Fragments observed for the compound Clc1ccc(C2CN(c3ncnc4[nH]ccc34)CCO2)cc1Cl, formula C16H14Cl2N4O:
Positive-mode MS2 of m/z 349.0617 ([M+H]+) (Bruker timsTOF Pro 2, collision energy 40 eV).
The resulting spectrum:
Intermediate: 276.0094 241.0408 161.0828 [C8H9N4+] 147.0666 [C7H7N4+] 134.0691 120.0563 [C6H6N3+] 118.0408 [C6H4N3+] | Dominant: 349.0622 [C16H15Cl2N4O+]
